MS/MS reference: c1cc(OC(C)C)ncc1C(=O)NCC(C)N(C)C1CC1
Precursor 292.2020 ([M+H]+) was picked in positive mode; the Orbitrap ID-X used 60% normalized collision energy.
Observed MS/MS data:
58.0650[7%] = C3H8N+
94.0287[3%] = C5H4NO+
109.0757[10%] = C6H9N2+
112.0392[2%]
122.0236[100%] = C6H4NO2+
179.0818[6%] = C9H11N2O2+
